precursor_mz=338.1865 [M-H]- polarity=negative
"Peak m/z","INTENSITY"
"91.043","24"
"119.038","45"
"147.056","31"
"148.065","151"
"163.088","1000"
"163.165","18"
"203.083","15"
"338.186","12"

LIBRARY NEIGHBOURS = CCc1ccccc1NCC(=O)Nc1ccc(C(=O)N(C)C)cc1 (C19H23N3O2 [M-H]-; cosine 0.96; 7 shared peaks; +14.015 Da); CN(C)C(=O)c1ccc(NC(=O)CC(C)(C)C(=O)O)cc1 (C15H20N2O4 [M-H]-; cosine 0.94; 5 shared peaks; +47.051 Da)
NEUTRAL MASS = 339.1947
FORMULA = C20H25N3O2
GROUPS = amide, aniline nitrogen, benzene ring
SMILES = CC(C)c1ccccc1NCC(=O)Nc1ccc(C(=O)N(C)C)cc1
NAME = N,N-dimethyl-4-(2-{[2-(propan-2-yl)phenyl]amino}acetamido)benzamide
INSTRUMENT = Bruker timsTOF Pro 2
COLLISION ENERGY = 40 eV
CCS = 196.5
